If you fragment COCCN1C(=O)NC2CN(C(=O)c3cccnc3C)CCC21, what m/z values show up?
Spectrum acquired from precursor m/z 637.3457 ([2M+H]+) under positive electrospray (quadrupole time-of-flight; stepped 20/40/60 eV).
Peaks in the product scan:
(319.177,100)
(287.151,16)
(120.045,14)
CCS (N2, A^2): 240.5
